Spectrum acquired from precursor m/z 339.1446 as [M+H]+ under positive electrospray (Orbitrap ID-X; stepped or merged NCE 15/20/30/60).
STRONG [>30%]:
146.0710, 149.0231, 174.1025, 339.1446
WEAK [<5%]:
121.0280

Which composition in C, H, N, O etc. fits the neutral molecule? C18H18N4O3
Elucidated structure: C(=O)(NCCc1nc2cccnc2n1CC)c1ccc2c(c1)OCO2
Which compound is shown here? N-(2-{3-ETHYL-3H-IMIDAZO[4,5-B]PYRIDIN-2-YL}ETHYL)-2H-1,3-BENZODIOXOLE-5-CARBOXAMIDE
